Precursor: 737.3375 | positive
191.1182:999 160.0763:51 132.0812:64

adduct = [2M+H]+
formula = C20H21FN4O2
fragments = 191.1182 C11H15N2O+; 160.0763 C10H10NO+; 132.0812 C9H10N+
rdbe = 12
smiles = CNC(=O)Cc1ccc(NC(C)c2nc(-c3ccc(C)c(F)c3)no2)cc1
instrument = Bruker timsTOF Pro 2
collision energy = 60 eV
ccs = 260.2
